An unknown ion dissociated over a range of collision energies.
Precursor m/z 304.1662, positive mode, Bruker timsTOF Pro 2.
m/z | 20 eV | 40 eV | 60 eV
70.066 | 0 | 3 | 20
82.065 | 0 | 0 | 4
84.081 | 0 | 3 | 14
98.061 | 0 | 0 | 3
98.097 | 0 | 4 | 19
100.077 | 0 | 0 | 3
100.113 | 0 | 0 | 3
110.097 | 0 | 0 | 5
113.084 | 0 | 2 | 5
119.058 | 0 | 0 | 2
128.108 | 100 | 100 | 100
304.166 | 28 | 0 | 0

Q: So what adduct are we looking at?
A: [M+H]+
Q: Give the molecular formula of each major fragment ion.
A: 128.108 C7H14NO+; 98.097 C6H12N+; 84.081 C5H10N+; 70.066 C4H8N+
Q: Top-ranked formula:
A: C16H21N3O3
Q: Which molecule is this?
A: 4-[2-(2-methylmorpholin-4-yl)propanoyl]-1,2,3,4-tetrahydroquinoxalin-2-one
Q: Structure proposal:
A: CC1CN(C(C)C(=O)N2CC(=O)Nc3ccccc32)CCO1
